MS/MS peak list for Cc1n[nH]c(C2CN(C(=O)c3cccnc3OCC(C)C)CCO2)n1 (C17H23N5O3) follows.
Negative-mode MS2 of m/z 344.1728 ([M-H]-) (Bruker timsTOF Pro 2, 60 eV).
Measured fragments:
>30%: [94.0305	96.0568]
5-30%: [95.0485	108.0565	121.0517	122.0360	133.0413]
<5%: [110.0353]
CCS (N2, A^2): 185.8
